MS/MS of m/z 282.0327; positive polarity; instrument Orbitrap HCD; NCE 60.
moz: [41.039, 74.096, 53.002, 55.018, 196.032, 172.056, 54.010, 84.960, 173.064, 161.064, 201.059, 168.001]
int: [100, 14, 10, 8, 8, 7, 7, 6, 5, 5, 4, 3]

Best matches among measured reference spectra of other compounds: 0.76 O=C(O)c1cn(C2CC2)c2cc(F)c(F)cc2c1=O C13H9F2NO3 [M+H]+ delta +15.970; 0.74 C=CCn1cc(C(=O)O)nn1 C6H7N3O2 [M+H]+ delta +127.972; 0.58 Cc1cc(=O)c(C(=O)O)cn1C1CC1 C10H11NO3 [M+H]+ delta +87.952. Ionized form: [M+H]+. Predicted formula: C13H9ClFNO3. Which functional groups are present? carboxylic acid, benzene ring, pyridine, aryl fluoride, aryl chloride. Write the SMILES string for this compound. O=C(O)c1cn(C2CC2)c2cc(Cl)c(F)cc2c1=O.
